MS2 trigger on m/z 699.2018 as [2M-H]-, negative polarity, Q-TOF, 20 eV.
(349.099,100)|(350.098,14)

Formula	C15H18N4O4S
Groups	carboxylic acid, sulfonamide, pyridine, pyrrolidine, pyrazole
Smiles	Cc1c(S(=O)(=O)N2CCCC2(C)C(=O)O)cnn1-c1ccccn1
